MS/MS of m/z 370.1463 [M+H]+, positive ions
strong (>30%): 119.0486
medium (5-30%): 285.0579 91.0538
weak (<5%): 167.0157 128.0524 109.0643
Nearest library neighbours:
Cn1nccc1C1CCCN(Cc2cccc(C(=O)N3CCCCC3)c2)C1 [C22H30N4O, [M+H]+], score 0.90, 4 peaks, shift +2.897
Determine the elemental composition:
C21H23NO3S
Identify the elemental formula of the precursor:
C21H24NO3S+
For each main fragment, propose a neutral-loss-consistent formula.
285.0579 C16H13O3S+, 128.0524 C6H10NS+, 119.0486 C8H7O+, 91.0538 C7H7+
What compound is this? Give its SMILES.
COc1ccc(C(=S)N2CCCCC2)cc1OC(=O)c1cccc(C)c1
Instrument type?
Orbitrap ID-X
CE:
NCE 45
